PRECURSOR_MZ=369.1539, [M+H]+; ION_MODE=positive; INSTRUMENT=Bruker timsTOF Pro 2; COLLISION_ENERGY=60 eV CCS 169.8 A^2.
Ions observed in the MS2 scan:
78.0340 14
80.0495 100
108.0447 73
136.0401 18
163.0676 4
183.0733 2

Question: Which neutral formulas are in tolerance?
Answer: C17H19F3N4O2 (+1.7 ppm), C16H24ClF3N2O2 (-3.3 ppm), C14H23ClF6N2 (+3.3 ppm), C15H24N6OS2 (+3.6 ppm); 89 CHNOPSFCl formulas within 10 ppm
Question: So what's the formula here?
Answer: C17H19F3N4O2
Question: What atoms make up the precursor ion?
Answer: C17H20F3N4O2+
Question: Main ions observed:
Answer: 136.0401 C7H6NO2+; 108.0447 C6H6NO+; 80.0495 C5H6N+; 78.0340 C5H4N+
Question: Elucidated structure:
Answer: CN(CC1CCc2nc(C(F)(F)F)cn2C1)C(=O)Cn1ccccc1=O
